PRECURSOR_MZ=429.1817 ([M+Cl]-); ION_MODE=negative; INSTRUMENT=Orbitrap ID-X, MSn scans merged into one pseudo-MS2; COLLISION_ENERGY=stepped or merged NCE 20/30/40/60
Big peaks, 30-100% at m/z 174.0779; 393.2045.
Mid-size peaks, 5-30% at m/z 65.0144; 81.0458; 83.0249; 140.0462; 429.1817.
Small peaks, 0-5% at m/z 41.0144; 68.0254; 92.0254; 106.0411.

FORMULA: C21H26N6O2
FRAGMENTS: 393.2045 C21H25N6O2-, 174.0779 C8H8N5-, 106.0411 C5H4N3-, 83.0249 C3H3N2O-, 81.0458 C4H5N2-, 65.0144 C3HN2-
NEUTRAL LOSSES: ClH (hydrogen chloride) to 393.2045
SMILES: CCCCOc1ccc(C(=O)NCCNc2cc(-n3ccnc3C)ncn2)cc1
